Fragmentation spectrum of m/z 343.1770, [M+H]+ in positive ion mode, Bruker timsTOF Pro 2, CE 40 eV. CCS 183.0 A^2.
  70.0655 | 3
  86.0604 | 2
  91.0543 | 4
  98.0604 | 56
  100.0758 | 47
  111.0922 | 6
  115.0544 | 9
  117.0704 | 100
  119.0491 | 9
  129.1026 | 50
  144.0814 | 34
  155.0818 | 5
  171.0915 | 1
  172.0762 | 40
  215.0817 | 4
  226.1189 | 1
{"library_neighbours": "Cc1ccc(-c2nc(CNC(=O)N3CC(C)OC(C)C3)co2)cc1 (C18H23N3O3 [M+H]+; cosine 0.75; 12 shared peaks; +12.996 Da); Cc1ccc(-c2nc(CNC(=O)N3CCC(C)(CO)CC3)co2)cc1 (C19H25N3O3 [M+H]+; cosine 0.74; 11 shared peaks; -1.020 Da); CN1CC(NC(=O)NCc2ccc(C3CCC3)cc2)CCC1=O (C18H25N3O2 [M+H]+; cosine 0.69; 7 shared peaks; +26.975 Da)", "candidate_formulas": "C13H25F3N4OS (-1.2 ppm), C18H22N4O3 (+1.6 ppm), C16H27N2O4P (-3.3 ppm), C17H27ClN2O3 (-3.8 ppm), C12H23N8O2P (+4.6 ppm); 49 CHNOPSFCl formulas within 10 ppm", "formula": "C18H22N4O3", "fragments": "129.1026 C6H13N2O+, 100.0758 C5H10NO+, 98.0604 C5H8NO+", "diagnostic_ions": "70.0655 = pyrrolinium (proline/pyrrolidine immonium)", "smiles": "CNC(=O)C1CCN(C(=O)NCc2coc(-c3ccc(C)cc3)n2)C1"}
